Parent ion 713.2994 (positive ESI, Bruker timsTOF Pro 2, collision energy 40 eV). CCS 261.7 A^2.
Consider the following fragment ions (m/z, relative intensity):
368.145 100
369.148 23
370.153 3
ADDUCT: [2M+Na]+
FORMULA: C17H22F3NO3
